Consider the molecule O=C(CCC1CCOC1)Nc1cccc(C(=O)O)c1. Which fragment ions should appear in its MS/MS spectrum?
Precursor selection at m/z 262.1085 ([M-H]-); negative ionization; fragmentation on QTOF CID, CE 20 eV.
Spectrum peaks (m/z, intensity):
          m/z    I(rel) (%)
===========================
       81.071             5
       92.051            14
      125.061             9
      188.108            13
      218.119           100
      262.109            45
